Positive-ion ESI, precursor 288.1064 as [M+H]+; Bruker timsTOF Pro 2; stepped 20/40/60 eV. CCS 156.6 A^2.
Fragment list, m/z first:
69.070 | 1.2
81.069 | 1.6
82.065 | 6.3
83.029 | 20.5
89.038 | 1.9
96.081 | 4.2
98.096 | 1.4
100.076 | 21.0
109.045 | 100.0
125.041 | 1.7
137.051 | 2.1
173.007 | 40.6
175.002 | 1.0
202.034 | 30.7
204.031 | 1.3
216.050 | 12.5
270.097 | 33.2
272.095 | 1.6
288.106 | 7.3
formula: C13H18FNO3S
smiles: Cc1cc(F)ccc1S(=O)(=O)N1CCC(O)CC1C
